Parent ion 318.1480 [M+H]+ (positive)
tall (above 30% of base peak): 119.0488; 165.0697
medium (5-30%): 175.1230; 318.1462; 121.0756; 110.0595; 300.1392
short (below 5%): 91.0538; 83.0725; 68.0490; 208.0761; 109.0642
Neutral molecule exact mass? 317.1416. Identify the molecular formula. C21H19NO2. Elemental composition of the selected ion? C21H20NO2+. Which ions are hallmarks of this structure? 91.0538 = benzyl/tropylium. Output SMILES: Cc1ccc(C(=O)Nc2cccc(C(O)c3ccccc3)c2)cc1. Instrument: Orbitrap ID-X. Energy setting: merged NCE 20/30/60.
